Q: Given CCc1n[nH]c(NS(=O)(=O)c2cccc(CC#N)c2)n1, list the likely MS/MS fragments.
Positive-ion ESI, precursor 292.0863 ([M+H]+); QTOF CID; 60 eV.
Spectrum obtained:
high (> 30 %): 111.0668 [C4H7N4+]. mid (5–30 %): 77.0374 [C6H5+],89.0390 [C7H5+],97.0520 [C3H5N4+],104.0494,112.0747,116.0509 [C8H6N+]. low (≤ 5 %): 94.0395 [C4H4N3+].
Collision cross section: 225.4
